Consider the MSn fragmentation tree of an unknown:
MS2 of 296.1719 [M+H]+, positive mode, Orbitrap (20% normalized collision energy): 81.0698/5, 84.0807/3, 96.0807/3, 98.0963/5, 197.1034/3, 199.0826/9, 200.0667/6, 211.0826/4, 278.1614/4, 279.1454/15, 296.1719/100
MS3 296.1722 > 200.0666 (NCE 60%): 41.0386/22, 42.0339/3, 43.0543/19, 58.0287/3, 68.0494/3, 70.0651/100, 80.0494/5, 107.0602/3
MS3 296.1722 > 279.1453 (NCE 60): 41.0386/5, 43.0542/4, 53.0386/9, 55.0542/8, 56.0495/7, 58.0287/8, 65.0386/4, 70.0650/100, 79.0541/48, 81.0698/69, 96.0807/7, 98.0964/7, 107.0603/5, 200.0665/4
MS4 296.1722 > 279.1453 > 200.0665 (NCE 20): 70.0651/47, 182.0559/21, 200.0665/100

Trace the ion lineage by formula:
C13H22N5O3+ -(H3N)-> C13H19N4O3+
{"formula": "C13H21N5O3", "smiles": "CCCc1[nH]nc(C(=O)N2CC(CN)CC2C)c1[N+](=O)[O-]"}
